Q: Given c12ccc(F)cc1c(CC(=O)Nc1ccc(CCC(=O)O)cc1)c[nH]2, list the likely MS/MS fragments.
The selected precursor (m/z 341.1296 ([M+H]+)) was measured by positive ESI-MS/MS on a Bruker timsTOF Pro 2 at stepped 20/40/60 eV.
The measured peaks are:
Ion m/z	Abund	label
341.130	96	C19H18FN2O3+
281.109	97	C17H14FN2O+
166.087	77
150.070	23
148.057	999	C9H7FN+
146.041	22	C9H5FN+
128.051	32
121.046	28
106.066	143
101.039	52
